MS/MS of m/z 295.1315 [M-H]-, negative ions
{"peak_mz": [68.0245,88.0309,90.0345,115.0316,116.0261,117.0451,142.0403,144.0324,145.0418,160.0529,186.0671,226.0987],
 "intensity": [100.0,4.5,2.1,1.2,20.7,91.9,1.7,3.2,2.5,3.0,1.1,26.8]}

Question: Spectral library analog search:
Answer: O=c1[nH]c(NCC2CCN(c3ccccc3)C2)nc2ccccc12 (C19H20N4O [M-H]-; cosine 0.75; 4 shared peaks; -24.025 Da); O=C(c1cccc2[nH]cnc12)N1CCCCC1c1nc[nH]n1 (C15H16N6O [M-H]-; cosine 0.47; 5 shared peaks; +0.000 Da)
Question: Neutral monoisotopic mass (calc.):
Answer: 296.1386
Question: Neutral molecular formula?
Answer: C15H16N6O
Question: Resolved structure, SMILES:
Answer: O=C(c1n[nH]c2ccccc12)N1CCCC1Cn1ccnn1
Question: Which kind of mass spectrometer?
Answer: Bruker timsTOF Pro 2
Question: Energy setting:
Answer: 40 eV
Question: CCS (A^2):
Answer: 167.8
